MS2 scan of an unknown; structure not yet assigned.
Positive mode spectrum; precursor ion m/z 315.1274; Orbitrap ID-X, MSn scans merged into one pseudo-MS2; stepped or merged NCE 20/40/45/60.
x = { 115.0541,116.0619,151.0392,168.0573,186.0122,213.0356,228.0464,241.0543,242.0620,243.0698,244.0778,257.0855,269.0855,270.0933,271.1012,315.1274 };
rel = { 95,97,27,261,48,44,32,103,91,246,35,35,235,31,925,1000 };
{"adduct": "[M+H]+", "formula": "C16H18N4OS", "smiles": "N#Cc1sc2nc(N3CCOCC3)c3c(c2c1N)CCCC3"}
